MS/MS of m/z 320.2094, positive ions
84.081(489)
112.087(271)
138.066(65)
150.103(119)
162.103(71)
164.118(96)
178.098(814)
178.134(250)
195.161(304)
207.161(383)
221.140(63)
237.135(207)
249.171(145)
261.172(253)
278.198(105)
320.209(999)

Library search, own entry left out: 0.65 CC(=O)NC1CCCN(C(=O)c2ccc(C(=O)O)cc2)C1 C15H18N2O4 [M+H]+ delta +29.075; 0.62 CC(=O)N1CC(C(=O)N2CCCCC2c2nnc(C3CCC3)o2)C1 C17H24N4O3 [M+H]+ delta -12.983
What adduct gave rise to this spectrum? [M+H]+
Which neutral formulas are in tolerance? C14H30N3O3P (-1.1 ppm), C16H25N5O2 (+4.1 ppm), C13H26F5N3 (-8.0 ppm); 12 CHNOPSFCl formulas within 10 ppm
What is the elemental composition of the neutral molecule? C16H25N5O2
What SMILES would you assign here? C1CCC(c2n[nH]c(C(C)C)n2)N(C(=O)C2CN(C(C)=O)C2)C1
MS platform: Bruker timsTOF Pro 2
CE: 20/40/60 eV combined
